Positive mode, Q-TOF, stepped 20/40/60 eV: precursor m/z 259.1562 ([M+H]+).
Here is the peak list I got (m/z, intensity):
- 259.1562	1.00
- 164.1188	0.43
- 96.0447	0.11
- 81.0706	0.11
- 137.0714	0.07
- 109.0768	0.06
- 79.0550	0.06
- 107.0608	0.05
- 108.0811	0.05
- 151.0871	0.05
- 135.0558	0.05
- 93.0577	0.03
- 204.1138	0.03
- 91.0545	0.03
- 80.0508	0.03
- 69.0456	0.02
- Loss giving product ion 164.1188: C5H5NO
- So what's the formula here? C14H18N4O
- double_bond_equivalents: 8
- Notes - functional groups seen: nitrile, urea, pyridine, piperidine
- Structure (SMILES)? CN(C(=O)N1CCC(CC#N)CC1)c1cccnc1
